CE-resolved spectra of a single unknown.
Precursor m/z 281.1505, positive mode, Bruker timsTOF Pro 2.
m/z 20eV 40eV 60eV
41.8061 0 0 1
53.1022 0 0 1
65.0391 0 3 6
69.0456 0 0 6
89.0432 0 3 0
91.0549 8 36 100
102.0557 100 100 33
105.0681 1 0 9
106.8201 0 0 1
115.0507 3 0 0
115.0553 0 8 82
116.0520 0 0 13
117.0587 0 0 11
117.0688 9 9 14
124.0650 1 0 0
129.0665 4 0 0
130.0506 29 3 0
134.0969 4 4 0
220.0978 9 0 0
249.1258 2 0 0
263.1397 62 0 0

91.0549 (C7H7+) becomes the base peak at high energy, while 102.0557 (C4H8NO2+) holds that role at low energy.
{"adduct": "[M+H]+", "fragments": "263.1397 C14H19N2O3+; 130.0506 C5H8NO3+; 117.0587 C8H7N+; 116.0520 C8H6N+; 115.0553 C9H7+; 102.0557 C4H8NO2+; 91.0549 C7H7+", "formula": "C14H20N2O4", "smiles": "COC(=O)N(C)CC(=O)NC(CO)Cc1ccccc1"}
